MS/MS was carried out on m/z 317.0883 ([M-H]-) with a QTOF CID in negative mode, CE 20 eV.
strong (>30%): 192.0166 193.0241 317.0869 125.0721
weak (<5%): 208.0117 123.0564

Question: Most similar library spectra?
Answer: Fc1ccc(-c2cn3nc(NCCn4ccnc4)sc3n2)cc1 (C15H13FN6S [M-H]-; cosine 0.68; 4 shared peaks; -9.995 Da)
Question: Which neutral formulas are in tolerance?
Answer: C9H14F4N4O4 (+1.4 ppm), C15H15FN4OS (+1.6 ppm), C8H19ClN4O7 (+4.2 ppm); 66 CHNOPSFCl formulas within 10 ppm
Question: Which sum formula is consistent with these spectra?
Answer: C15H15FN4OS
Question: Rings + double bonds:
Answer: 10
Question: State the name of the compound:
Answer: 1-cyclopropyl-2-{[6-(4-fluorophenyl)imidazo[2,1-b][1,3,4]thiadiazol-2-yl]amino}ethan-1-ol
Question: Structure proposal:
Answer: OC(CNc1nn2cc(-c3ccc(F)cc3)nc2s1)C1CC1
